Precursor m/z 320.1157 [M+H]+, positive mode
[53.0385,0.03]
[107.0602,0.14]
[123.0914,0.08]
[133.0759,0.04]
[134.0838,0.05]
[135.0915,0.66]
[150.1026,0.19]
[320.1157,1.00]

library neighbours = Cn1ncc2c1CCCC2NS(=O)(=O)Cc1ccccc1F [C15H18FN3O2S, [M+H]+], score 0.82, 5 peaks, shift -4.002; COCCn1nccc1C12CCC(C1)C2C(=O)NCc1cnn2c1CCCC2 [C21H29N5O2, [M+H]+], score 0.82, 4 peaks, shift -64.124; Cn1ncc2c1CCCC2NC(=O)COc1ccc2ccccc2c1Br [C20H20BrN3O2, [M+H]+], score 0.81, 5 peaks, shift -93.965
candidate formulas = C15H18N3O3P (-0.5 ppm), C16H18ClN3O2 (-1.0 ppm), C12H16F3N5S (+1.8 ppm), C9H15ClFN9O (+3.8 ppm); 23 CHNOPSFCl formulas within 5 ppm
formula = C16H18ClN3O2
fragments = 150.1026 C8H12N3+, 135.0915 C8H11N2+, 134.0838 C8H10N2+, 133.0759 C8H9N2+, 123.0914 C7H11N2+, 107.0602 C6H7N2+, 53.0385 C4H5+
smiles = C1CCCc2c(CNC(=O)COc3ccc(Cl)cc3)cnn21
instrument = Orbitrap ID-X, MSn scans merged into one pseudo-MS2
collision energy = stepped or merged NCE 15/20/40/45/60
